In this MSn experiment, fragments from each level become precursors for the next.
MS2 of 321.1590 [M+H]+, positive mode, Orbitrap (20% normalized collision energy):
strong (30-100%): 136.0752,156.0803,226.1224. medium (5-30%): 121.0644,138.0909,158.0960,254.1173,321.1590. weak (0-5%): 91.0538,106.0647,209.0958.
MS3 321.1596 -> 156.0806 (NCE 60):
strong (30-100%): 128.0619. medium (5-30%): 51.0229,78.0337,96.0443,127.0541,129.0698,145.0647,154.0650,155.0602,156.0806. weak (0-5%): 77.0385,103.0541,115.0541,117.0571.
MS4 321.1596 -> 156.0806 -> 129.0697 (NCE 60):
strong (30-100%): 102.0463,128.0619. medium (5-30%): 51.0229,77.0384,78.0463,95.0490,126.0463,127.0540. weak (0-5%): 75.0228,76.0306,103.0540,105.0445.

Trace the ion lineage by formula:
C20H21N2O2+ -(C9H11NO2)-> C11H10N+ -(CHN)-> C10H9+
FORMULA: C20H20N2O2
SMILES: O=C(NCCc1ccc(O)cc1)C(c1ccccc1)n1cccc1
